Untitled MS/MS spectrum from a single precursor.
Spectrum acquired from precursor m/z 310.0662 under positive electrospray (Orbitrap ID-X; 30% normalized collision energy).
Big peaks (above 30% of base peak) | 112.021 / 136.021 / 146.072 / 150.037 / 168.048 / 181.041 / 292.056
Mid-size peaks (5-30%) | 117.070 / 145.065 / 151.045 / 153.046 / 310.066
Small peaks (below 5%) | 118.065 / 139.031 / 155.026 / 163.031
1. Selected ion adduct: [M+H]+
2. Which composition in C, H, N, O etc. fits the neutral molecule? C15H16ClNO2S
3. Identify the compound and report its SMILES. Cc1cc(OCC(O)CSc2ccccn2)ccc1Cl
